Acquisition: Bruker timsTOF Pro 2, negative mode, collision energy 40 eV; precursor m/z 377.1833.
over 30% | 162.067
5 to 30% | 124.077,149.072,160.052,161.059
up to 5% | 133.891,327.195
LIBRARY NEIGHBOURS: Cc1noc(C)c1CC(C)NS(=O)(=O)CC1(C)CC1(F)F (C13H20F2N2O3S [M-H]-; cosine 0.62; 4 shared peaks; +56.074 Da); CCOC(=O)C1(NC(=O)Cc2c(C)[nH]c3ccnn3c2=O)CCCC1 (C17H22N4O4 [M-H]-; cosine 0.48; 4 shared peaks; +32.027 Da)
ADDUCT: [M+HCOO]-
FORMULA: C17H24N4O3
FRAGMENTS: 162.067 C8H8N3O-, 160.052 C8H6N3O-, 149.072 C8H9N2O-, 124.077 C7H10NO-
RDBE: 8
SMILES: CCc1noc(CC)c1CNC(=O)NCc1ccc(C)nc1OC
